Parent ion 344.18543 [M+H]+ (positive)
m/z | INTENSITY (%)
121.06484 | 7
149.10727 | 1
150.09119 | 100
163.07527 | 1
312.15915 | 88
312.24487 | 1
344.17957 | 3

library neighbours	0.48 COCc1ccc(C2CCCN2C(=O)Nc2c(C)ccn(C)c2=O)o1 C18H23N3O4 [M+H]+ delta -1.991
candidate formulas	C20H25NO4 (-0.6 ppm), C12H27ClFN5O3 (-1.4 ppm), C15H26ClN5O2 (+1.9 ppm), C15H28F3NO2S (-3.3 ppm), C11H24F3N7S (+4.5 ppm); 20 CHNOPSFCl formulas within 5 ppm
formula	C20H25NO4
fragments	312.15915 C19H22NO3+; 150.09119 C9H12NO+; 121.06484 C8H9O+
smiles	COc1ccc(CCC(=O)NCC(OC)c2cccc(OC)c2)cc1
instrument	Orbitrap ID-X
collision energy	NCE 15
